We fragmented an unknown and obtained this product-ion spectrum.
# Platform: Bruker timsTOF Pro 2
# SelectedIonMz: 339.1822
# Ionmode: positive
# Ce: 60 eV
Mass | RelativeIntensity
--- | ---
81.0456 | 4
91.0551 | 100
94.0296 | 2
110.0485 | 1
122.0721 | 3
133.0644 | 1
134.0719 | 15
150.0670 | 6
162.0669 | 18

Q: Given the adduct [M+H]+, what is the neutral mass? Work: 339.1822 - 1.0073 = 338.1749 Da.
Got 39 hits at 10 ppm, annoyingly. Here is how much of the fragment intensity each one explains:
C12H22N10S -0.1 ppm, 100%
C16H23FN4O3 -1.5 ppm, 100%
C19H22N4O2 +1.9 ppm, 100%
C17H27N2O3P -3.0 ppm, 100%
C14H23ClN8 +4.4 ppm, 100%
The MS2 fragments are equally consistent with C19H22N4O2 and with C12H22N10S; C19H22N4O2 is the formula (+1.9 ppm, RDBE 11).
Main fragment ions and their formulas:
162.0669 C8H8N3O+, loss of C11H15NO
150.0670 C7H8N3O+, loss of C12H15NO
134.0719 C7H8N3+, loss of C12H15NO2
91.0551 C7H7+, loss of C12H16N4O2; benzyl/tropylium
81.0456 C4H5N2+, loss of C15H18N2O2
Structural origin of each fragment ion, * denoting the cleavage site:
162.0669 *CCc1nnc(-c2ccco2)[nH]1
150.0670 *Cc1nnc(-c2ccco2)[nH]1
91.0551 *C(*)c1ccccc1
Identified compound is N-{2-[5-(furan-2-yl)-4H-1,2,4-triazol-3-yl]ethyl}-2-phenylpentanamide; C19H22N4O2; CCCC(C(=O)NCCc1nnc(-c2ccco2)[nH]1)c1ccccc1
